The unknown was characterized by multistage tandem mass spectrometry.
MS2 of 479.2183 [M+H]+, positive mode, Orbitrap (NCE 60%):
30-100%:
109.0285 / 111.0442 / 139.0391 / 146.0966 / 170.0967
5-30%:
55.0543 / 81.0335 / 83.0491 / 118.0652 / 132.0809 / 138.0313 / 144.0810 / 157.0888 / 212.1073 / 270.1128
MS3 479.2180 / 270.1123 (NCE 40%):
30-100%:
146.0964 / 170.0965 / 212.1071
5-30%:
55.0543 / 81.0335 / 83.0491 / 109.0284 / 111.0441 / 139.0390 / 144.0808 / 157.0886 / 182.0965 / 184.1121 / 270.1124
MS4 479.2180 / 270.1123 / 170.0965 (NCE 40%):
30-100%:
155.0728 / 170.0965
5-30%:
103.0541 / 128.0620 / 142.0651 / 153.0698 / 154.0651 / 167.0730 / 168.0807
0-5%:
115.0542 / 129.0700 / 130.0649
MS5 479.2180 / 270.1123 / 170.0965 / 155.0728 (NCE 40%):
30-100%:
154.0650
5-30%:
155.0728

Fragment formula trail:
C27H31N2O6+, minus C11H15NO3 gives C16H16NO3+, minus C4H4O3 gives C12H12N+, minus CH3 gives C11H9N+
formula	C27H30N2O6
smiles	COc1ccc(CCNC(=O)COc2coc(CN3c4ccccc4CC3C)cc2=O)cc1OC
